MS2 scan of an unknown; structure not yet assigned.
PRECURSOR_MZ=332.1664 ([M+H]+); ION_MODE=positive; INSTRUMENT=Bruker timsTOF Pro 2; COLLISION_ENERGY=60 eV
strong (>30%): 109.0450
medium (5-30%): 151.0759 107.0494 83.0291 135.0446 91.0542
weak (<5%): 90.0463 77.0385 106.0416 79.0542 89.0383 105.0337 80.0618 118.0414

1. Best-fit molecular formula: C19H22FNO3
2. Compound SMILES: COc1ccc(CCC(=O)N(C)Cc2ccccc2F)cc1OC
3. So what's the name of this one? 3-(3,4-dimethoxyphenyl)-N-[(2-fluorophenyl)methyl]-N-methylpropanamide
